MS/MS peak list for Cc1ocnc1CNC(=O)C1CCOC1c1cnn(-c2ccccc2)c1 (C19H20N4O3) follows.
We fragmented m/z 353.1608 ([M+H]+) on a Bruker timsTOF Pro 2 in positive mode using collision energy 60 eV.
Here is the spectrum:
BEGIN PEAKS
69.0336 | 0.30 = C4H5O+
77.0386 | 0.37 = C6H5+
94.0654 | 0.13 = C6H8N+
96.0448 | 1.00 = C5H6NO+
97.0287 | 0.57 = C5H5O2+
104.0501 | 0.19
157.0775 | 0.16 = C10H9N2+
183.0922 | 0.19 = C12H11N2+
END PEAKS
Collision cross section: 175.4
